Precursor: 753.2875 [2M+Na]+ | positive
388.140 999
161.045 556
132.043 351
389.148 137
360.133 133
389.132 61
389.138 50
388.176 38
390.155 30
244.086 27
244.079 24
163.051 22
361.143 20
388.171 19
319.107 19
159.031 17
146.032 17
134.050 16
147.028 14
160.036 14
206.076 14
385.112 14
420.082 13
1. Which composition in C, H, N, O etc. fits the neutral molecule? C19H19N5O3
2. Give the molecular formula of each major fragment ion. 132.043 C6H7NNaO+
3. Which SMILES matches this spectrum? c1c(-c2ccccc2)nnn1C1CN(C(=O)C(C)NC(=O)c2ccoc2)C1
4. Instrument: Bruker timsTOF Pro 2
5. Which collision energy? 60 eV
6. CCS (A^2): 259.2
